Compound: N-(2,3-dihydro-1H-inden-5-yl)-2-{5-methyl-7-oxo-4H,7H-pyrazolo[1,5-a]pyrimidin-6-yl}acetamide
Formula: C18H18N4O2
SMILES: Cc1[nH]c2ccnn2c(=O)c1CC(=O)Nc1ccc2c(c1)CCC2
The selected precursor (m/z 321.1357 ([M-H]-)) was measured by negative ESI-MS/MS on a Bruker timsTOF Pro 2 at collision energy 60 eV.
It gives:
132.0817  1.000
160.0513  0.987
130.0660  0.709
108.0204  0.449
131.0379  0.278
132.0552  0.251
106.0403  0.239
82.0408  0.216
Ion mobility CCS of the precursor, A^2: 183.1
